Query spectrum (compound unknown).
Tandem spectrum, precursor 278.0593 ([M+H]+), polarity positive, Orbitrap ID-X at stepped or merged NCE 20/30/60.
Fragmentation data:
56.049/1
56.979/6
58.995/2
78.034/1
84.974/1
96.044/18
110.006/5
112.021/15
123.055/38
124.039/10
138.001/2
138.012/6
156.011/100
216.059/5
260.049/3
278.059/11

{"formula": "C12H11N3O3S", "smiles": "O=C(O)c1csc(CCNC(=O)c2ccccn2)n1"}
